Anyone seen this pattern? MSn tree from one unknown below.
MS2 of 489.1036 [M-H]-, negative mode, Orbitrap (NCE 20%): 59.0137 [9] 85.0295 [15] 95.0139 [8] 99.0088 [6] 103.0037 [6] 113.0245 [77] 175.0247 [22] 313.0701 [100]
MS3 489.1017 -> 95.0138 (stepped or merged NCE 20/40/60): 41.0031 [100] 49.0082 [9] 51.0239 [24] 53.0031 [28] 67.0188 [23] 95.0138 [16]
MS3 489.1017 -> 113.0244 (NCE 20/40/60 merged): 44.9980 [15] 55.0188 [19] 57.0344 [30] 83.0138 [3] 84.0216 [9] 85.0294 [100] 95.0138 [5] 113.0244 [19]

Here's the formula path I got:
C23H21O12- -(C18H18O10)-> C5H3O2-
C23H21O12- -(C18H16O9)-> C5H5O3-
{"formula": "C23H22O12", "smiles": "COc1ccc(-c2cc(=O)c3c(O)c(OC)c(OC4OC(C(=O)O)C(O)C(O)C4O)cc3o2)cc1", "name": "Comanthoside B", "reported_from": "Comanthosphace japonica"}
